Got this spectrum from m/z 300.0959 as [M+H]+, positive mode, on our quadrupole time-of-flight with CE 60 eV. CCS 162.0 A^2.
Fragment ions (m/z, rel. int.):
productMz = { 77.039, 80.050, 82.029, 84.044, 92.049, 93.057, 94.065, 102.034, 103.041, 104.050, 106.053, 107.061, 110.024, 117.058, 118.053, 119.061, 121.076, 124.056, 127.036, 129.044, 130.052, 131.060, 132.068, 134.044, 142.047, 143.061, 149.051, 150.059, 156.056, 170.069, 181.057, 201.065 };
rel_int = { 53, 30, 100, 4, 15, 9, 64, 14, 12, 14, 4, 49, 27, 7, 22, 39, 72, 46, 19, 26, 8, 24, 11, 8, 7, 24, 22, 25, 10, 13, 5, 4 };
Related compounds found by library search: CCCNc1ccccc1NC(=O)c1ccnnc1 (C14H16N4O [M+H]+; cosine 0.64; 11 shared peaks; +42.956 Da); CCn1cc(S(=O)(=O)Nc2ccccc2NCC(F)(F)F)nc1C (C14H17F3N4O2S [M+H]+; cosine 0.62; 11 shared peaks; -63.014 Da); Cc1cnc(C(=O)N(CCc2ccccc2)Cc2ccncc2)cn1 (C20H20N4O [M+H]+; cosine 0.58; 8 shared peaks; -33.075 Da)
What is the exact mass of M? 299.0882
Assigned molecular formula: C13H12F3N3O2
Fragment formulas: 121.076 C7H9N2+, 94.065 C6H8N+, 82.029 C4H4NO+
Functional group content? amide, aniline nitrogen, benzene ring, trifluoromethyl
Molecule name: 3-methyl-N-{2-[(2,2,2-trifluoroethyl)amino]phenyl}-1,2-oxazole-5-carboxamide
Structure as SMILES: Cc1cc(C(=O)Nc2ccccc2NCC(F)(F)F)on1
